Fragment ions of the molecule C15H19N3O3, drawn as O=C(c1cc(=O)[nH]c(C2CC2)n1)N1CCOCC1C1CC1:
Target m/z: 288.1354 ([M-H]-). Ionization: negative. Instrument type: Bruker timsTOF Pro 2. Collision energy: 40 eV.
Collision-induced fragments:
below 5%	204.0794,163.0517
5-30%	66.0359,288.1376,134.0488,179.0472
above 30% of base peak	135.0566
